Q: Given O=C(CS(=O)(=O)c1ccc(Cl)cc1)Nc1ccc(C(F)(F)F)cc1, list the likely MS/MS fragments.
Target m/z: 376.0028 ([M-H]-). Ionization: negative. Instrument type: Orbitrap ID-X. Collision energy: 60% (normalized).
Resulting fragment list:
60.9748:16[CHOS-] 63.9619:100[O2S-] 78.9854:67[CH3O2S-] 125.0156:17 126.9951:11 160.0372:18[C7H5F3N-] 166.9899:23 188.9764:9 197.9542:10[C8H3ClO2S-] 214.9568:60[C8H4ClO3S-]
